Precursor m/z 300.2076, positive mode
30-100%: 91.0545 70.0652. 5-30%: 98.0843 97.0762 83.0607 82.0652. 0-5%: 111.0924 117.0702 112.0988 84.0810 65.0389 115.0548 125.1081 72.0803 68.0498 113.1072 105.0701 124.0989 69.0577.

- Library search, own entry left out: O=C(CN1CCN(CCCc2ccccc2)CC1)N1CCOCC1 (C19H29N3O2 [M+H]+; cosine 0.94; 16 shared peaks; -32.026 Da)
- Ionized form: [M+H]+
- Exact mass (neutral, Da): 299.1998
- Determine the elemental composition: C18H25N3O
- Fragment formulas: 117.0702 C9H9+; 111.0924 C6H11N2+; 98.0843 C5H10N2+; 97.0762 C5H9N2+; 91.0545 C7H7+; 83.0607 C4H7N2+; 82.0652 C5H8N+; 70.0652 C4H8N+
- Library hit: 1-[(5-methyl-1,2-oxazol-3-yl)methyl]-4-(3-phenylpropyl)piperazine
- Report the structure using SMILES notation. Cc1cc(CN2CCN(CCCc3ccccc3)CC2)no1
- Instrument: Bruker timsTOF Pro 2
- Collision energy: 60 eV
- CCS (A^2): 168.7
